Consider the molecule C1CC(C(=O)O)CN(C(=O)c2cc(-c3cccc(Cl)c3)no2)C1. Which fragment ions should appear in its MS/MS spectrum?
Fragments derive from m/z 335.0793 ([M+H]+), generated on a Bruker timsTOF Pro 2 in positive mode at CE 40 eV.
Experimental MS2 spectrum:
84.082 : 7.4 C5H10N+; 94.066 : 2.8 C6H8N+; 111.000 : 9.0 C6H4Cl+; 112.076 : 6.6 C6H10NO+; 150.011 : 16.5 C8H5ClN+; 178.006 : 100.0 C9H5ClNO+; 206.001 : 2.8 C10H5ClNO2+
